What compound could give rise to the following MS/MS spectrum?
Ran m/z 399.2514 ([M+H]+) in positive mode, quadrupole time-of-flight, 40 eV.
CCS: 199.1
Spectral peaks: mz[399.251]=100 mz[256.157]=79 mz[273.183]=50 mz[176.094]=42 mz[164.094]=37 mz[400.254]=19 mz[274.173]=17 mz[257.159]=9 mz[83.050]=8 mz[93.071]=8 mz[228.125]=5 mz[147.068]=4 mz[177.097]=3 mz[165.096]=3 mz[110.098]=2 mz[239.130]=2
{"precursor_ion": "C21H31N6O2+", "formula": "C21H30N6O2", "smiles": "c1nn(C)c2nc(C)nc(N3CCC4(NC(=O)CC5CCOCC5)CCCC34)c12"}
